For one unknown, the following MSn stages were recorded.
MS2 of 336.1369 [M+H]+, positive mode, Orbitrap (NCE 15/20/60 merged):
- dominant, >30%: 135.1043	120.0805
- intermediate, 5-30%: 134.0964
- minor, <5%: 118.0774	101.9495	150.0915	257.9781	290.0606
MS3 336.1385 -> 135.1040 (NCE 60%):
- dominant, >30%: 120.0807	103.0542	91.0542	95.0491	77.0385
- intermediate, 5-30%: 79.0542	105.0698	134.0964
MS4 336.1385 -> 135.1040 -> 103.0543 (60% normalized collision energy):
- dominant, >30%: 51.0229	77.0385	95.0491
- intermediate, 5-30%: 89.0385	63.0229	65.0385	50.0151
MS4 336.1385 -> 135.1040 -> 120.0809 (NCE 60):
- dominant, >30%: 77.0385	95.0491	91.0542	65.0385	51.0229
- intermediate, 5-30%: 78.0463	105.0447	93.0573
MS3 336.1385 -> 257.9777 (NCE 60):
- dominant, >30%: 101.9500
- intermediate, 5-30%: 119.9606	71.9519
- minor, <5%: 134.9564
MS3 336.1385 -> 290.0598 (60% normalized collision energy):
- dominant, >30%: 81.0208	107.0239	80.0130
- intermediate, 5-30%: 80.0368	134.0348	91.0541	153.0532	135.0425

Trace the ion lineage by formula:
C16H22N3O3S+ -(C7H9N2O3S)-> C9H13N+ -(CH6N)-> C8H7+
C16H22N3O3S+ -(C7H9N2O3S)-> C9H13N+ -(CH3)-> C8H10N+
C16H22N3O3S+ -(C3H10)-> C13H12N3O3S+
Deduce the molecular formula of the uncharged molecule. C16H21N3O3S. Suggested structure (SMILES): CNC(=O)c1cc(S(=O)(=O)N(C)c2cccc(C)c2C)cn1C.
